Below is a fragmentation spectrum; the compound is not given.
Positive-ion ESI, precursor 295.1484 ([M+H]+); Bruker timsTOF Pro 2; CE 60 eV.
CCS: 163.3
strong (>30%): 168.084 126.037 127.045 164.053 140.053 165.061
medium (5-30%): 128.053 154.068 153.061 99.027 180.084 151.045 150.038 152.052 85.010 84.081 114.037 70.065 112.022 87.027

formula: C15H22N2O2S
smiles: CCc1csc(C2CCCN(C(=O)C3CCOC3)C2)n1
